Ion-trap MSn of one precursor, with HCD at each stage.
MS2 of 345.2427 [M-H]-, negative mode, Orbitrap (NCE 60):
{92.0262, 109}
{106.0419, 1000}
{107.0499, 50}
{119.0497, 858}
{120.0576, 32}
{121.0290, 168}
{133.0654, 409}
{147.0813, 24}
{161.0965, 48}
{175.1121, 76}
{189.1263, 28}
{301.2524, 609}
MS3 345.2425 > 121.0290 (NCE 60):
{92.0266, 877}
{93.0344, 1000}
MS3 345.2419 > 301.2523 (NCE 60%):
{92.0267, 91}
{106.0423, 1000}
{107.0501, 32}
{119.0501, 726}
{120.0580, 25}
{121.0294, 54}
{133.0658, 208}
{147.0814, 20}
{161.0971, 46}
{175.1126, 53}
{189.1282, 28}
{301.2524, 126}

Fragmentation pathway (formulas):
C22H33O3- -(C15H28O)-> C7H5O2-
C22H33O3- -(CO2)-> C21H33O-
{"formula": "C22H34O3", "smiles": "CCCCCCC=CCCCCCCCc1cccc(O)c1C(=O)O", "name": "Ginkgolic acid", "main_genus": "Ginkgo"}
